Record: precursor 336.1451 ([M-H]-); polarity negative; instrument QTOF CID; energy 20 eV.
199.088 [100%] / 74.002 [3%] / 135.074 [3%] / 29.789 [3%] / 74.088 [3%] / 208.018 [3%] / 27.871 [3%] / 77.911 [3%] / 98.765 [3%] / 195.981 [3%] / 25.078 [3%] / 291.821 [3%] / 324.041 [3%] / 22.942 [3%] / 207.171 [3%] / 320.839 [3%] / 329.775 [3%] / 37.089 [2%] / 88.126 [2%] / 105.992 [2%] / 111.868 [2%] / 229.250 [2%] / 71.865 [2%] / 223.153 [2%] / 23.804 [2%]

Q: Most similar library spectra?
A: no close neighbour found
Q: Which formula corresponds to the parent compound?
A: C18H19N5O2
Q: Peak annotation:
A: 74.002 C5N-
Q: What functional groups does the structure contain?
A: urea; benzene ring; pyridine; pyrazole
Q: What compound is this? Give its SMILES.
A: Cn1nccc1CNC(=O)Nc1ccnc(OCc2ccccc2)c1
